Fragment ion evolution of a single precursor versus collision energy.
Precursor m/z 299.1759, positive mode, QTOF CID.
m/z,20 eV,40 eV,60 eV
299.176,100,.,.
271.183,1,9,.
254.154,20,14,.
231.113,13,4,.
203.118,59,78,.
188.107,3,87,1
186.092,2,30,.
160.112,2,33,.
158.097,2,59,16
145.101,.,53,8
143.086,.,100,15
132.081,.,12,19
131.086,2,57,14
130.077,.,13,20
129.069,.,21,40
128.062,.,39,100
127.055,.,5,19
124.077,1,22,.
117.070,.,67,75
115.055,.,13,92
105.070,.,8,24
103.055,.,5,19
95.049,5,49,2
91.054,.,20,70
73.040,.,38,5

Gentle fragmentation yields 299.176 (C18H23N2O2+) as the main ion, while stronger fragmentation makes 128.062 (C10H8+) the main ion.
{"adduct": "[M+H-CH3OH]+", "fragments": "254.154 C17H20NO+; 231.113 C13H15N2O2+; 203.118 C12H15N2O+; 188.107 C12H14NO+; 186.092 C12H12NO+; 160.112 C11H14N+; 158.097 C11H12N+; 145.101 C11H13+", "formula": "C19H26N2O3", "smiles": "COC(C)(C(=O)N1CCC(C(N)=O)(c2ccccc2)CC1)C1CC1", "name": "1-(2-cyclopropyl-2-methoxypropanoyl)-4-phenylpiperidine-4-carboxamide"}
